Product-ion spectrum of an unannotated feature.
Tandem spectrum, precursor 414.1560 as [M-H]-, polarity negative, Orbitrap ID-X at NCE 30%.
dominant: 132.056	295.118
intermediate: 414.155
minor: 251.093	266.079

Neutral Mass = 415.1644
Precursor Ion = C23H20N5O3-
Fragments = 295.118 C16H15N4O2-; 132.056 C7H6N3-
Formula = C23H21N5O3
Rdbe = 16
Groups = amide, benzene ring, pyridine
Name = 3-{[(4-ETHOXYPHENYL)CARBAMOYL]METHYL}-N-PHENYL-[1,2,4]TRIAZOLO[4,3-A]PYRIDINE-6-CARBOXAMIDE
Smiles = CCOc1ccc(NC(=O)Cc2nnc3ccc(C(=O)Nc4ccccc4)cn23)cc1
